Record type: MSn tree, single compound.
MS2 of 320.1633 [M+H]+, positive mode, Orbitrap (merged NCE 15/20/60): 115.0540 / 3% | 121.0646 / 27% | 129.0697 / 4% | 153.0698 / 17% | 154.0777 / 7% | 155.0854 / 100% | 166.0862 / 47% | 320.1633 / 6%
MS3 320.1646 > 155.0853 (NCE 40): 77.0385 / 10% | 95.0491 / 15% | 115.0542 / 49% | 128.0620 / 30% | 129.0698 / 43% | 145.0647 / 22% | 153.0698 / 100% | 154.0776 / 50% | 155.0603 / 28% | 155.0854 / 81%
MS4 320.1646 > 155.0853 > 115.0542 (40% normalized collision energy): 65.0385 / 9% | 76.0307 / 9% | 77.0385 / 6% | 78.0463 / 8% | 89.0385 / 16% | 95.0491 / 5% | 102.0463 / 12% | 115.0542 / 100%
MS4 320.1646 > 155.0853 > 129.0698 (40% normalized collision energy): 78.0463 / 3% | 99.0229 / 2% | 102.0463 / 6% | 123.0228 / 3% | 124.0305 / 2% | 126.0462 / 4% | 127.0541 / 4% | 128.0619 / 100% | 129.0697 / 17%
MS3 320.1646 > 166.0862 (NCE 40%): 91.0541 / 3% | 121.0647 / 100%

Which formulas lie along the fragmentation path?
C21H22NO2+ -(C9H11NO2)-> C12H11+ -(C3H4)-> C9H7+
C21H22NO2+ -(C9H11NO2)-> C12H11+ -(C2H2)-> C10H9+
C21H22NO2+ -(C12H10)-> C9H12NO2+
What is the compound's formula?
C21H21NO2
SMILES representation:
COc1ccc(CC(=O)NC(C)c2ccc3ccccc3c2)cc1
Compound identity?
2-(4-methoxyphenyl)-N-[1-(2-naphthyl)ethyl]acetamide
